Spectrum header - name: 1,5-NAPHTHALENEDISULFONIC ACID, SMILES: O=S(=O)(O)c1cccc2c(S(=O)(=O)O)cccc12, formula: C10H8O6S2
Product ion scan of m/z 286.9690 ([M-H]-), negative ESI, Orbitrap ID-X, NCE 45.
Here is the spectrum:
mz	Height [%]
207.0116	100
143.0499	36
79.9570	13
223.0066	5
